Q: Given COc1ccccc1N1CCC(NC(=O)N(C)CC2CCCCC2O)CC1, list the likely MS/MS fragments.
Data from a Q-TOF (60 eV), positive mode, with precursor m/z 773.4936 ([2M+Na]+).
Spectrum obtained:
[166.119, 100],[255.113, 56] "C15H15N2O2+",[166.123, 45] "C10H16NO+",[398.242, 8] "C21H33N3NaO3+"
CCS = 277.0
